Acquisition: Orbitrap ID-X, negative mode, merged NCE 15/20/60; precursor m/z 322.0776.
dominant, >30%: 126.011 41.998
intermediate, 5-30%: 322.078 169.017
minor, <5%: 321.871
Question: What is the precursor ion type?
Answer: [M-H]-
Question: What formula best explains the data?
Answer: C15H18ClN3OS
Question: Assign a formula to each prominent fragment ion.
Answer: 41.998 CNO-
Question: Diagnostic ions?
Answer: 41.998 = cyanate
Question: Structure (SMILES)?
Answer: CN(C)C(CNC(=O)Nc1ccc(Cl)cc1)c1cccs1
